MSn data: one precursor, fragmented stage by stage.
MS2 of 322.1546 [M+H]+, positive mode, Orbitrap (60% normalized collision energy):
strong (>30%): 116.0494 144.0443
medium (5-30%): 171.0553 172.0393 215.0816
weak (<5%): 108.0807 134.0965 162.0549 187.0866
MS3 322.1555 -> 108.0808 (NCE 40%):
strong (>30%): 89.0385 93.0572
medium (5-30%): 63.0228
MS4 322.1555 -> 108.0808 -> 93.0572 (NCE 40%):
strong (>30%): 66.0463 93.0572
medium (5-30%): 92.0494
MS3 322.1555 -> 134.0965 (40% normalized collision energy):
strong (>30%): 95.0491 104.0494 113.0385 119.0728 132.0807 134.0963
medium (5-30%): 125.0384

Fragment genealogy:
C19H20N3O2+ -(C12H10N2O2)-> C7H10N+ -(CH3)-> C6H7N+
C19H20N3O2+ -(C10H8N2O2)-> C9H12N+
Predicted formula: C19H19N3O2. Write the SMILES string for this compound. CN(CCNC(=O)c1cc(=O)[nH]c2ccccc12)c1ccccc1.
